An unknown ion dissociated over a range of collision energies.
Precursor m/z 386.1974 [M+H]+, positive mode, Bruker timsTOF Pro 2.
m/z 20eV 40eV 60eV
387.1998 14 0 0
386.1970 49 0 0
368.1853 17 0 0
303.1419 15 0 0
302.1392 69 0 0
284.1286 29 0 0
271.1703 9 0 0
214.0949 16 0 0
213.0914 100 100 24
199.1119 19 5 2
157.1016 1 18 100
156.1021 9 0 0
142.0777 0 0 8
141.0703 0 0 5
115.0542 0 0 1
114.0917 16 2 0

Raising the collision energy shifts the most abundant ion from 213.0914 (C14H13O2+) to 157.1016 (C12H13+).
Give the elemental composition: C22H27NO5. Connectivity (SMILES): CC(C)c1cccc(-c2ccc(C(=O)N(CCC(=O)O)C3CCOCC3)o2)c1.
